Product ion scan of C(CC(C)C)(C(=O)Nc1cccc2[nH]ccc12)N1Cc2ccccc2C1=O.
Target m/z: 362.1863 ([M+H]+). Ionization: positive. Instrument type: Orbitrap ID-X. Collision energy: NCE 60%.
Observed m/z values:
**30-100%** 146.0600; 160.0756
**5-30%** 134.0600; 144.0808; 202.1226
**0-5%** 69.0698; 72.0807; 91.0542; 119.0491; 132.0444; 246.0912
